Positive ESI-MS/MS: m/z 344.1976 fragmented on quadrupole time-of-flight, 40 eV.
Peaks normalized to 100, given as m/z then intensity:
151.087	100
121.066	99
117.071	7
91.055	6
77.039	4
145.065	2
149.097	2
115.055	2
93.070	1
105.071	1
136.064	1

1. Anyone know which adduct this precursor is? [M+H]+
2. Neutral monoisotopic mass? 343.1896
3. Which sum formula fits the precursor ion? C19H26N3O3+
4. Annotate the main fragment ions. 151.087 C8H11N2O+; 117.071 C9H9+; 91.055 C7H7+; 77.039 C6H5+
5. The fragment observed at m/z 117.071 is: C9H9+
6. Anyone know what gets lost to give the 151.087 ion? C11H15NO2
7. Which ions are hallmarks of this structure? 91.055 = benzyl/tropylium, 77.039 = phenyl
8. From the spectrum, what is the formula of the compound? C19H25N3O3
9. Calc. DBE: 9
10. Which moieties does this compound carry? ester; amide; methoxy; benzene ring; pyrazole
11. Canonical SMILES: COC(=O)C(C)C(NC(=O)c1cc(C(C)C)n(C)n1)c1ccccc1
